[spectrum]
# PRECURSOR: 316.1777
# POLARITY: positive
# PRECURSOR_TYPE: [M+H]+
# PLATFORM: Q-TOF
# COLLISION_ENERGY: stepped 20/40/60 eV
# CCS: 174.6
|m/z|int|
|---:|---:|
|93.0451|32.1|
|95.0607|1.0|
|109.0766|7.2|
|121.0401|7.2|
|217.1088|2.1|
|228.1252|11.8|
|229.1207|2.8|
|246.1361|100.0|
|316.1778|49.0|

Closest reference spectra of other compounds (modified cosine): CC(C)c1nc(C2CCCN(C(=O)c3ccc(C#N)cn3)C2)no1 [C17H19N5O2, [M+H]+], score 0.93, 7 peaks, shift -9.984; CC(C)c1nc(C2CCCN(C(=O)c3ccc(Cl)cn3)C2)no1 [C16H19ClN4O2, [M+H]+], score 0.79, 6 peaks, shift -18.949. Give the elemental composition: C16H21N5O2. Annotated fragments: 246.1361 C12H16N5O+, 228.1252 C12H14N5+, 93.0451 C5H5N2+. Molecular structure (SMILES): Cc1cnc(C(=O)N2CCCC(c3noc(C(C)C)n3)C2)cn1. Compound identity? 2-methyl-5-{3-[5-(propan-2-yl)-1,2,4-oxadiazol-3-yl]piperidine-1-carbonyl}pyrazine.
